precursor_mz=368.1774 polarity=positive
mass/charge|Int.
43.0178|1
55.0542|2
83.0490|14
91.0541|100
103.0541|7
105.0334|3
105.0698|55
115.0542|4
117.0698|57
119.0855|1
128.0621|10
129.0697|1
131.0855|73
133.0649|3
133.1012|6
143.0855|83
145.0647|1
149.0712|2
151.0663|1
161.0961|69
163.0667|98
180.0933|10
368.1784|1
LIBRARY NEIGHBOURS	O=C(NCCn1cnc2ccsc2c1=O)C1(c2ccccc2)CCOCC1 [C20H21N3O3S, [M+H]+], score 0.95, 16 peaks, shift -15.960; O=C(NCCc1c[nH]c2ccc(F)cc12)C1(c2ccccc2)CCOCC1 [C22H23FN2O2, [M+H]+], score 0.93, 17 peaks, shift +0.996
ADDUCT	[M+H]+
FORMULA	C21H22FN3O2
SMILES	Cn1c(CNC(=O)C2(c3ccccc3)CCOCC2)nc2cc(F)ccc21
INSTRUMENT	Orbitrap ID-X
COLLISION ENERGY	45% (normalized)
